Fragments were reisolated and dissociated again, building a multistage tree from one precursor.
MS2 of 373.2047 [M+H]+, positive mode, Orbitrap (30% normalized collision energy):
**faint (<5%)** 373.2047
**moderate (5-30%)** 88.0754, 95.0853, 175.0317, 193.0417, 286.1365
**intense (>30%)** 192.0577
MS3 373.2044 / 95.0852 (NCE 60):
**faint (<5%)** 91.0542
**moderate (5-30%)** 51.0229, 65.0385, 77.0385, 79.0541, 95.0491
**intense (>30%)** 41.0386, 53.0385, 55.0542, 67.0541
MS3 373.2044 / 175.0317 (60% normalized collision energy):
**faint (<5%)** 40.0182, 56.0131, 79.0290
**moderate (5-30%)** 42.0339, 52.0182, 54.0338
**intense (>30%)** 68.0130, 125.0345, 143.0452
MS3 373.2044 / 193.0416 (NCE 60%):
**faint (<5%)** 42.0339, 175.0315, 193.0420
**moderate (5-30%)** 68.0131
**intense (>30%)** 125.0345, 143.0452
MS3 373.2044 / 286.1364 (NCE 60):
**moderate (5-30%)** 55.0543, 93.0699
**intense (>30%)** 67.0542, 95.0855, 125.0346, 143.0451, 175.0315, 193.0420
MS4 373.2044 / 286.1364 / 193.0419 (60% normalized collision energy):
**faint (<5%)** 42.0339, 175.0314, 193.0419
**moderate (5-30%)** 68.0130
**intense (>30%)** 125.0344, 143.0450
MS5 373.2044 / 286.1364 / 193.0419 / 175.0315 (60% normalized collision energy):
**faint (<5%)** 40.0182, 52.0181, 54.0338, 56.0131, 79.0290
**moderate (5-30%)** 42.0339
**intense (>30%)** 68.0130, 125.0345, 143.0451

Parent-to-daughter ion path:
C17H27F2N4O3+, minus C10H16F2N4O3 gives C7H11+
C17H27F2N4O3+, minus C11H22N2O gives C6H5F2N2O2+
C17H27F2N4O3+, minus C4H9NO gives C13H18F2N3O2+
Q: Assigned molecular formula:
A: C17H26F2N4O3
Q: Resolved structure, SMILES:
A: Cn1nc(C(=O)NCC2(N3CCOCC3)CCCCC2)cc1OC(F)F
